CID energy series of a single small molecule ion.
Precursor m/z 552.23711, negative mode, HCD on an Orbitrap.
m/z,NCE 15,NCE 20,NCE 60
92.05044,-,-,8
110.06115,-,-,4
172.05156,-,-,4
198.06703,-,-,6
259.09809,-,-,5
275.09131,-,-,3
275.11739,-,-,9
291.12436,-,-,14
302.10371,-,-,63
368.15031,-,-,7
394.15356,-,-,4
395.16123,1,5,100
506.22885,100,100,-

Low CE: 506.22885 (C29H28N7O2-) most intense. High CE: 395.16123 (C23H19N6O-) most intense.
Q: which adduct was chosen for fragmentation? [M+HCOO]-
Q: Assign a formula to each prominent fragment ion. 506.22885 C29H28N7O2-; 395.16123 C23H19N6O-; 302.10371 C17H12N5O-
Which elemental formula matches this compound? C29H29N7O2
Identity: JNK-IN-8
Write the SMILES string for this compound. Cc1cc(NC(=O)c2cccc(NC(=O)C=CCN(C)C)c2)ccc1Nc1nccc(-c2cccnc2)n1
